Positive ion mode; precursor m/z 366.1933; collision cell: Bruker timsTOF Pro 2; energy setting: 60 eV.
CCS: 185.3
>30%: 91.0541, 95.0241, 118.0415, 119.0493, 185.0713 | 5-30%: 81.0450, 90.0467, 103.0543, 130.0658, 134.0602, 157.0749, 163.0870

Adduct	[M+H]+
Candidate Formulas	C9H26ClF2N9O2 (-1.6 ppm), C20H23N5O2 (+2.3 ppm), C16H28FNO7 (+2.9 ppm); 40 CHNOPSFCl formulas within 10 ppm
Formula	C20H23N5O2
Smiles	n1ccn(Cc2cccc(C(=O)NCC3CCCOC3c3cn[nH]c3)c2)c1
